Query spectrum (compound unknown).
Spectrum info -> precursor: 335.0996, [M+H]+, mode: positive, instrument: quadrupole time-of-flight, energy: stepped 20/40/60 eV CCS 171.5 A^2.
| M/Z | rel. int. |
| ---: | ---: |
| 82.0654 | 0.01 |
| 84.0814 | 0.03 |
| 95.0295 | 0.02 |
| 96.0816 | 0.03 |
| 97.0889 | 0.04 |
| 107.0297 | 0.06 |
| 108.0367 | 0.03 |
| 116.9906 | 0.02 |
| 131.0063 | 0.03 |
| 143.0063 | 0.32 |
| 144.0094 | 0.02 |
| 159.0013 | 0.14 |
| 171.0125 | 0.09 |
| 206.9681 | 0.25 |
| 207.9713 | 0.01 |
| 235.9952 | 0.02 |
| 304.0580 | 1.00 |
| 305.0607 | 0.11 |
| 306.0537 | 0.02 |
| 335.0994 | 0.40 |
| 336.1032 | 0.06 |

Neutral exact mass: 334.0918. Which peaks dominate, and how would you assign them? 304.0580 C13H16ClFNO2S+; 206.9681 C7H5ClFO2S+; 143.0063 C7H5ClF+. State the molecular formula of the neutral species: C14H20ClFN2O2S. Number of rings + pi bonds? 5. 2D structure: c1c(F)c(C)cc(S(=O)(=O)N2CCC(CNC)CC2)c1Cl.
